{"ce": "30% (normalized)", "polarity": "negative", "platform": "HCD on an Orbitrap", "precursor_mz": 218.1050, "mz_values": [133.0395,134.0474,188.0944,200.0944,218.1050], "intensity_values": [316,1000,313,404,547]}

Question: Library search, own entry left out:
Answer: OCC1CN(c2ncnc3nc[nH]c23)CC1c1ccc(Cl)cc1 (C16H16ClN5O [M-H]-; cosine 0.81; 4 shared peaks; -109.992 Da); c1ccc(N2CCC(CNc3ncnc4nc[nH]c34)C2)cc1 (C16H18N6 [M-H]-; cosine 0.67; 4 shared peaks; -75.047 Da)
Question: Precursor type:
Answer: [M-H]-
Question: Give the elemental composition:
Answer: C10H13N5O
Question: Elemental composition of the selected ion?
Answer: C10H12N5O-
Question: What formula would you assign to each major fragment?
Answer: 200.0944 C10H10N5-; 134.0474 C5H4N5-; 133.0395 C5H3N5-
Question: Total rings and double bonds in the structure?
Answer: 7
Question: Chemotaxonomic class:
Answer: Organoheterocyclic compounds > Imidazopyrimidines
Question: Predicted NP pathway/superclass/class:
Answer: Alkaloids / Pseudoalkaloids
Question: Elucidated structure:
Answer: CC(=CCNc1ncnc2nc[nH]c12)CO
Question: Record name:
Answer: trans-Zeatin
Question: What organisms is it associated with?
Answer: Zea mays, Solanum lycopersicum, Arabidopsis thaliana, among others
